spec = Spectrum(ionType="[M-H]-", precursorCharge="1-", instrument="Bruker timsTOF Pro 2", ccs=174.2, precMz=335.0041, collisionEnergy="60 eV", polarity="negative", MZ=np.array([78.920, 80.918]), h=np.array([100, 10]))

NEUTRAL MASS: 336.0110
FORMULA: C14H13BrN2O3
PRECURSOR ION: C14H12BrN2O3-
FRAGMENTS: 78.920 Br-
DIAGNOSTIC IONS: 78.920 = bromide
SMILES: CC(=O)N(C)c1ccc(NC(=O)c2coc(Br)c2)cc1
